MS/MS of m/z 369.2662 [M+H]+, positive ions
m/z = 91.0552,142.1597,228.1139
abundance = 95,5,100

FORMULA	C22H32N4O
DIAGNOSTIC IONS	91.0552 = benzyl/tropylium
SMILES	CN(C(=O)NCCc1nccn1Cc1ccccc1)C1CCC(C)(C)CC1
NAME	3-[2-(1-benzyl-1H-imidazol-2-yl)ethyl]-1-(4,4-dimethylcyclohexyl)-1-methylurea
INSTRUMENT	Bruker timsTOF Pro 2
COLLISION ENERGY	40 eV
CCS	202.2
